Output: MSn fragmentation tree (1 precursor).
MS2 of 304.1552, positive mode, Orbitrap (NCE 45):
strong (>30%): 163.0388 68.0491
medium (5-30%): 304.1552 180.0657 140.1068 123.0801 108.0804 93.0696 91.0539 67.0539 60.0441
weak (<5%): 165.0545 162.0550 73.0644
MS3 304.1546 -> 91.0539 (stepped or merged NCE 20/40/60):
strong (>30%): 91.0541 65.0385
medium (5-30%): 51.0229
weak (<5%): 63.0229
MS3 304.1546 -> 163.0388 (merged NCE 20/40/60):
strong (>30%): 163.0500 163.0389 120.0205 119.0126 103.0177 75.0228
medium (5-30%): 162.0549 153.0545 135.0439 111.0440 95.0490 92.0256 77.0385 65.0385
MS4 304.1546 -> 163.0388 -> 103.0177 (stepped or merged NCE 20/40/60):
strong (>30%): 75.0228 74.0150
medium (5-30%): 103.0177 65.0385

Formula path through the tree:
C17H22NO4+ -(C10H15NO4)-> C7H7+
C17H22NO4+ -(C8H15NO)-> C9H7O3+ -(C2H4O2)-> C7H3O+
Question: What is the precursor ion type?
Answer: [M+H]+
Question: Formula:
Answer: C17H21NO4
Question: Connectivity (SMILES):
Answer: COC(=O)c1ccc(C(=O)N2C3CCC2CC(OC)C3)cc1
